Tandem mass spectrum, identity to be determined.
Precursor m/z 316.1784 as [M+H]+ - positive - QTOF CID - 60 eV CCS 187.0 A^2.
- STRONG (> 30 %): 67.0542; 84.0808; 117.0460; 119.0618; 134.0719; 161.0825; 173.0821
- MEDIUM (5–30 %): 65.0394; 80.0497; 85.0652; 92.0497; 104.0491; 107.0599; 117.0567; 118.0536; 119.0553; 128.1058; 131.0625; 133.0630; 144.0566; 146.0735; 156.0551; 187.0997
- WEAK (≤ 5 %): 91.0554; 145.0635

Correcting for [M+H]+, the parent compound comes out at 316.1784 - 1.0073 = 315.1711 Da.
Candidate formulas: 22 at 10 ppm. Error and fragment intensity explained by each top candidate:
C14H26N3O3P -0.2 ppm, 95%
C16H21N5O2 +5.1 ppm, 98%
C11H19F2N9 -6.4 ppm, 75%
The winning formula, C16H21N5O2, shows a +5.1 ppm deviation and RDBE 9.
Breaking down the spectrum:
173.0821 C9H9N4+, loss of C7H13NO2
161.0825 C8H9N4+, loss of C8H13NO2
146.0735 C8H8N3+, loss of C8H14N2O2
128.1058 C7H14NO+, loss of C9H8N4O
119.0618 C7H7N2+, loss of C9H15N3O2
117.0460 C7H5N2+, loss of C9H17N3O2
84.0808 C5H10N+, loss of C11H12N4O2
67.0542 C5H7+, loss of C11H15N5O2
65.0394 C5H5+, loss of C11H17N5O2
Likely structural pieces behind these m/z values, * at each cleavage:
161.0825 *Nc1ccc(-n2cncn2)cc1
146.0735 *c1ccc(-n2cncn2)cc1
128.1058 *C(C)NC1CCOCC1
Compound: CC(NC1CCOCC1)C(=O)Nc1ccc(-n2cncn2)cc1; Formula: C16H21N5O2
